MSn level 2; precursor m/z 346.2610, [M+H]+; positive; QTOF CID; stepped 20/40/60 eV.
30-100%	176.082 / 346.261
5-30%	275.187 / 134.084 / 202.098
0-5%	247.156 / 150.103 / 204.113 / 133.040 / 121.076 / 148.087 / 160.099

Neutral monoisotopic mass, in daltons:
345.2529
Which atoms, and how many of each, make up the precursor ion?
C19H32N5O+
Which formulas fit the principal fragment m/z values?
275.187 C15H23N4O+; 247.156 C13H19N4O+; 202.098 C11H12N3O+; 176.082 C9H10N3O+; 134.084 C8H10N2+
Peak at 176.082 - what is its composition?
C9H10N3O+
Assign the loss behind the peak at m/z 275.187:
C4H9N
Give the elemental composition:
C19H31N5O
RDB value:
7
Annotated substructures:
tertiary amine; aniline nitrogen; urea; pyridine; piperazine
Q: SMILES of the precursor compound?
O=C(NCCC1CCC1)NCc1ccnc(N2CCN(CC)CC2)c1
Compound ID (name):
3-(2-cyclobutylethyl)-1-{[2-(4-ethylpiperazin-1-yl)pyridin-4-yl]methyl}urea
